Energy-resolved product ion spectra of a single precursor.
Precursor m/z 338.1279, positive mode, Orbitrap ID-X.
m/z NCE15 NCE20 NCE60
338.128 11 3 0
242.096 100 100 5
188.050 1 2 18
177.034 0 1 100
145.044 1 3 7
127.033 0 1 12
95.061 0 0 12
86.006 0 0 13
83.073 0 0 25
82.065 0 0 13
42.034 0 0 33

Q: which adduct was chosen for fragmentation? [M+H]+
Annotate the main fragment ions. 242.096 C10H16N3O2S+, 95.061 C5H7N2+, 86.006 C3H4NS+, 83.073 C5H9N+, 82.065 C5H8N+, 42.034 C2H4N+
What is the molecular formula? C14H19N5O3S
Putative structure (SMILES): Cc1nc(S(=O)(=O)N2CCCC(Oc3ncccn3)C2)cn1C
